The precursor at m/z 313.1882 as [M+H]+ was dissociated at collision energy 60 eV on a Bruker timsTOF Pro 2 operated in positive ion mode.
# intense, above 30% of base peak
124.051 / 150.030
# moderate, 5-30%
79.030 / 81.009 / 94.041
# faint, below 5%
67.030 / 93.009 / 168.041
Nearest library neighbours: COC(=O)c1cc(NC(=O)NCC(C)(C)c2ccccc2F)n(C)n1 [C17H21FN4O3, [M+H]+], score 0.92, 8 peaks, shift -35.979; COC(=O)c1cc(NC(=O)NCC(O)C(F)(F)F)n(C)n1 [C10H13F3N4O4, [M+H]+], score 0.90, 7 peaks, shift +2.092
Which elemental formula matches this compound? C14H24N4O4
The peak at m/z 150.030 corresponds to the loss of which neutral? C8H21NO2
Groups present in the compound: ester; alcohol; methoxy; urea; pyrazole
Best-matching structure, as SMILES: COC(=O)c1cc(NC(=O)NC(CO)CC(C)(C)C)n(C)n1
